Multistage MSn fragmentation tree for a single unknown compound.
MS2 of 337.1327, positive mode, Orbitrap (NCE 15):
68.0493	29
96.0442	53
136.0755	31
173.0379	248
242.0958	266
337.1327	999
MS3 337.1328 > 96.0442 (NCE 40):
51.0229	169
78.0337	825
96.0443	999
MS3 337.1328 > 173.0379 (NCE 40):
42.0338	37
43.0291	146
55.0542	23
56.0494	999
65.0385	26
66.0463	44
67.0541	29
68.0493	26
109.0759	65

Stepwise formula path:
C15H21N4O3S+ -(C10H15N3O2S)-> C5H6NO+
C15H21N4O3S+ -(C9H12N2O)-> C6H9N2O2S+
Question: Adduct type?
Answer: [M+H]+
Question: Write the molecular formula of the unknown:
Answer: C15H20N4O3S
Question: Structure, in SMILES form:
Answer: Cc1nn(C)c(C)c1S(=O)(=O)N1CCC(Oc2ccccn2)C1
